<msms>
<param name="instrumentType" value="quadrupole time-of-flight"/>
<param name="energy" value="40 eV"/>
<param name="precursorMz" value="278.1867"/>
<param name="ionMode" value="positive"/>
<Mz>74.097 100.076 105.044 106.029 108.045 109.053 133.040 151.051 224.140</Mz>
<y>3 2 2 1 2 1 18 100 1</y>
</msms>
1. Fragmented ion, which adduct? [M+H]+
2. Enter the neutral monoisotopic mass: 277.1790
3. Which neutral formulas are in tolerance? C15H23N3O2 (+1.4 ppm), C12H24FN3O3 (-2.7 ppm), C13H28NO3P (-4.5 ppm), C14H28ClNO2 (-5.2 ppm); 7 CHNOPSFCl formulas within 10 ppm
4. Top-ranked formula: C15H23N3O2
5. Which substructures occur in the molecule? urea; pyridine
6. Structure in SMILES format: CCN(CC)C(=O)NCc1ccc(OCC2CC2)nc1
